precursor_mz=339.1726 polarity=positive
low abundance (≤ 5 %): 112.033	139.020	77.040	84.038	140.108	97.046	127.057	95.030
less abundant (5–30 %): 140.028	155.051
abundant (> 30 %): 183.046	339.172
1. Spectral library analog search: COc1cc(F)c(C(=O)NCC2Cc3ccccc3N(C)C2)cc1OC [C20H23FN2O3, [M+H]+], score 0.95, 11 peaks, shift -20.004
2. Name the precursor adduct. [M+H]+
3. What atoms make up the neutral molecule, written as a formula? C17H23FN2O4
4. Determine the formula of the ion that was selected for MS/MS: C17H24FN2O4+
5. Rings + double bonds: 7
6. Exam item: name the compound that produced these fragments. 6-(2-fluoro-4,5-dimethoxybenzoyl)-4-methyl-octahydro-2H-pyrido[4,3-b][1,4]oxazine
7. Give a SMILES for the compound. COc1cc(F)c(C(=O)N2CCC3OCCN(C)C3C2)cc1OC
8. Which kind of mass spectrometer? Bruker timsTOF Pro 2
9. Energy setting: 20/40/60 eV combined
10. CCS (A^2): 184.7
